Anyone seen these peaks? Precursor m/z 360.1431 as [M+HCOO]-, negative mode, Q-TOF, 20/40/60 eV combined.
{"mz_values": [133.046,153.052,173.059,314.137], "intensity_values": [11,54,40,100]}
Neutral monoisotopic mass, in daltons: 315.1446. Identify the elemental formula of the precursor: C17H21F3NO4-. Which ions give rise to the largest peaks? 314.137 C16H19F3NO2-; 173.059 C9H8F3-; 153.052 C9H7F2-. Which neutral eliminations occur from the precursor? CH2O2 (formic acid from the adduct) to 314.137. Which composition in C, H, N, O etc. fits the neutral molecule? C16H20F3NO2. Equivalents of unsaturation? 6. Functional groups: amide; benzene ring; trifluoromethyl. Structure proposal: CC(CNC(=O)C1CCOCC1)c1ccc(C(F)(F)F)cc1.
